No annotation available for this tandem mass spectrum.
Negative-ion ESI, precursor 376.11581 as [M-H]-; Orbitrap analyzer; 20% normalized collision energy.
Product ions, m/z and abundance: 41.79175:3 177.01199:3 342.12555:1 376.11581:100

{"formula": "C18H23N3O2S2", "smiles": "O=C(NCC1(N2CCOCC2)CCSCC1)c1ccc2ncsc2c1"}
